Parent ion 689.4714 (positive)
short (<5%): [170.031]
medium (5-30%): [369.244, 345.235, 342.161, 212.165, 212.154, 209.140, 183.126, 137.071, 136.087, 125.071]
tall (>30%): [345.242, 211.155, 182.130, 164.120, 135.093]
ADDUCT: [2M+H]+
NEUTRAL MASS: 344.2325
FORMULA: C18H28N6O
FRAGMENTS: 345.242 C18H29N6O+, 211.155 C10H19N4O+, 209.140 C10H17N4O+, 182.130 C9H16N3O+, 164.120 C9H14N3+, 137.071 C7H9N2O+, 136.087 C7H10N3+, 135.093 C8H11N2+
GROUPS: secondary amine; tertiary amine; morpholine; imidazole; pyrimidine
SMILES: Cc1ncc(C(C)NCC2OCCN(C)C2c2cncn2C)c(C)n1
INSTRUMENT: Bruker timsTOF Pro 2
COLLISION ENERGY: 60 eV
CCS: 259.3
